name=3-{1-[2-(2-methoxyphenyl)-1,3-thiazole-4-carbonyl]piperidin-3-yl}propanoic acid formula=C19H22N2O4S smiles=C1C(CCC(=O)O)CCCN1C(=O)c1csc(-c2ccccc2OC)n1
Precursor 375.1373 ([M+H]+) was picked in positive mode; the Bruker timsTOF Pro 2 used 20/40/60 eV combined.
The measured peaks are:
ions = {91.055: (0.046, "C7H7+"), 119.050: (0.037, "C8H7O+"), 133.053: (0.037, "C8H7NO+"), 137.006: 0.047, 146.061: (0.063, "C9H8NO+"), 175.009: (0.068, "C9H5NOS+"), 190.033: (0.147, "C10H8NOS+"), 203.004: (0.052, "C10H5NO2S+"), 218.028: (1.000, "C11H8NO2S+"), 236.039: (0.047, "C11H10NO3S+"), 357.128: (0.032, "C19H21N2O3S+"), 375.138: (0.827, "C19H23N2O4S+")}
